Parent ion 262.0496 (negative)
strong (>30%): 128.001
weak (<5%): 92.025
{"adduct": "[M-H]-", "neutral_mass": "263.0574", "formula": "C11H10ClN5O", "fragments": "128.001 C4H3ClN3-, 92.025 C4H2N3-", "smiles": "Cc1ccc(NC(=O)Nc2cncc(Cl)n2)cn1", "instrument": "Orbitrap ID-X", "collision_energy": "NCE 20"}
